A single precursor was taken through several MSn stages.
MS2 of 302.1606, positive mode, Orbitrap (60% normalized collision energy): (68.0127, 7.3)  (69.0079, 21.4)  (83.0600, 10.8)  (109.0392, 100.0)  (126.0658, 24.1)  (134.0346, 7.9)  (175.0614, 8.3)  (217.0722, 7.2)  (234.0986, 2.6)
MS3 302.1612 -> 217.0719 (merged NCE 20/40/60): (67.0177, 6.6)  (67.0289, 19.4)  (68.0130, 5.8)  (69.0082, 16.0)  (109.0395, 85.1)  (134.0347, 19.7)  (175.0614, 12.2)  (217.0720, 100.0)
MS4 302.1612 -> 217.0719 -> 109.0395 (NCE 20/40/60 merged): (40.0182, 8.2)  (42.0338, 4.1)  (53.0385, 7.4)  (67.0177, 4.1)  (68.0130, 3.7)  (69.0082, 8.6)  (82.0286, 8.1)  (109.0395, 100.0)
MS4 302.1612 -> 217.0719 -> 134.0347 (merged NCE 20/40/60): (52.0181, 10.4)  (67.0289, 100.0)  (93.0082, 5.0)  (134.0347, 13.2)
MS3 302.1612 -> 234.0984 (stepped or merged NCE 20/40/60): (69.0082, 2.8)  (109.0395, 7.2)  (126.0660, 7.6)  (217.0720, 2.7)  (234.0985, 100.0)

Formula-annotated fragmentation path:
C15H20N5O2+ -(C5H11N)-> C10H9N4O2+ -(C5H4N2O)-> C5H5N2O+
C15H20N5O2+ -(C5H11N)-> C10H9N4O2+ -(C4H5NO)-> C6H4N3O+
C15H20N5O2+ -(C5H8)-> C10H12N5O2+
1. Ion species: [M+H]+
2. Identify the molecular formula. C15H19N5O2
3. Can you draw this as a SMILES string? Cc1cc(=O)nc(-n2ncc(C(=O)NC3CCCC3)c2C)[nH]1
